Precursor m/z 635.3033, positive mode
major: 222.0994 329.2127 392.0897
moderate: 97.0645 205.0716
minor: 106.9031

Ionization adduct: [2M+H]+
What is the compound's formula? C15H19N5O3
What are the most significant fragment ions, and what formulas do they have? 222.0994 C9H12N5O2+; 205.0716 C9H9N4O2+; 97.0645 C6H9O+
Putative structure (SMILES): O=C(NCCCn1c(-c2ncccn2)noc1=O)C1CCCC1
Which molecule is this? N-{3-[5-oxo-3-(pyrimidin-2-yl)-4,5-dihydro-1,2,4-oxadiazol-4-yl]propyl}cyclopentanecarboxamide
Instrument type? Bruker timsTOF Pro 2
CE: 60 eV
CCS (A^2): 242.2
